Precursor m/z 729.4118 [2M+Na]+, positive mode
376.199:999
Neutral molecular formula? C21H27N3O2
MS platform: Bruker timsTOF Pro 2
Which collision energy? stepped 20/40/60 eV
Collision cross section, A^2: 279.2
